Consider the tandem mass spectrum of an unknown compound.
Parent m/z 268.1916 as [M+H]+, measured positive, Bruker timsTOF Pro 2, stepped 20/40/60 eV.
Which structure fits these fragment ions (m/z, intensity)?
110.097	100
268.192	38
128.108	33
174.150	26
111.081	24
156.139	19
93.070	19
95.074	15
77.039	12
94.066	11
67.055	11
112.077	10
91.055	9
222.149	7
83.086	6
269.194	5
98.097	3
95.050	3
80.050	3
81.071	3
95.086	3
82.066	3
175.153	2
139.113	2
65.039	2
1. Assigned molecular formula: C15H25NO3
2. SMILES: CCOC1CC(CO)(NC(=O)C2CC=CC2)C1(C)C
